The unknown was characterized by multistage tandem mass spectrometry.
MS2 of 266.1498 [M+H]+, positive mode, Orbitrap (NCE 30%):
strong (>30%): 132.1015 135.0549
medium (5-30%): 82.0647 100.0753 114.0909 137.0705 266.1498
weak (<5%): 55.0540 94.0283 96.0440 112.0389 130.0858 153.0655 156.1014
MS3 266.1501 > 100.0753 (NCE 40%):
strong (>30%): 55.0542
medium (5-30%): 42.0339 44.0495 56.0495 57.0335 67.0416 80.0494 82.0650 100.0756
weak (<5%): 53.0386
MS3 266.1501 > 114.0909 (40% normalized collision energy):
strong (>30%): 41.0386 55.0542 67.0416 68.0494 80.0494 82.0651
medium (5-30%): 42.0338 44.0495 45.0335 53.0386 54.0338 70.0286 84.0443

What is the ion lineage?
C13H20N3O3+ -(C8H10N2O2)-> C5H10NO+
C13H20N3O3+ -(C7H8N2O2)-> C6H12NO+
1. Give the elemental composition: C13H19N3O3
2. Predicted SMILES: COC1CC(CO)N(C(=O)c2cnc(C)nc2C)C1
